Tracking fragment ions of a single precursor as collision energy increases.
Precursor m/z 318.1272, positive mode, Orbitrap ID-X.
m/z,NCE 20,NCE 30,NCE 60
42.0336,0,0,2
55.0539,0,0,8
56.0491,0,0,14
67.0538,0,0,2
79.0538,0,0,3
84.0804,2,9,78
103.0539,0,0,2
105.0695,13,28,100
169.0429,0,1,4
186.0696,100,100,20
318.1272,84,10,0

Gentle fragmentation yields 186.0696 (C7H12N3OS+) as the main ion, while stronger fragmentation makes 105.0695 (C8H9+) the main ion.
adduct: [M+H]+
fragments: 186.0696 C7H12N3OS+, 105.0695 C8H9+, 84.0804 C5H10N+, 56.0491 C3H6N+
formula: C16H19N3O2S
smiles: Cc1cccc(CC(=O)N2CCC(Oc3nncs3)CC2)c1
